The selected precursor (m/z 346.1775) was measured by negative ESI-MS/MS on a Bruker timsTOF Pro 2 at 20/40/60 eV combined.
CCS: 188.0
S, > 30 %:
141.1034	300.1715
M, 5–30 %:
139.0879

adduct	[M+HCOO]-
formula	C17H23N3O2
fragments	300.1715 C17H22N3O2-, 141.1034 C7H13N2O-, 139.0879 C7H11N2O-
neutral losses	CH2O2 (formic acid from the adduct) to 300.1715
smiles	CC(=O)NC1CCCN(C(=O)NC2CC2c2ccccc2)C1
